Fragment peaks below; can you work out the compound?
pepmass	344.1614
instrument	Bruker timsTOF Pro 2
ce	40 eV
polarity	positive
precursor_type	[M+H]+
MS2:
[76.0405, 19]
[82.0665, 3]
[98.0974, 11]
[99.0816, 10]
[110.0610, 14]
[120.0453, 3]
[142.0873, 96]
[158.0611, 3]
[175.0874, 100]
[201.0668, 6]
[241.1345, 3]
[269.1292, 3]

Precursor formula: C18H22N3O4+
Which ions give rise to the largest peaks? 201.0668 C11H9N2O2+, 175.0874 C10H11N2O+, 142.0873 C7H12NO2+, 120.0453 C7H6NO+, 110.0610 C6H8NO+, 99.0816 C6H11O+, 98.0974 C6H12N+, 76.0405 C2H6NO2+
Ion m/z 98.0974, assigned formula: C6H12N+
What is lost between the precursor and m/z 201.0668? C7H13NO2
Which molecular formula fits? C18H21N3O4
What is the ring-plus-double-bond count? 10
Substructure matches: amide; methoxy; carbamate; benzene ring
Candidate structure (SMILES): COC(=O)NC1(C(=O)Nc2cccc(-c3ncc(C)o3)c2)CCCC1
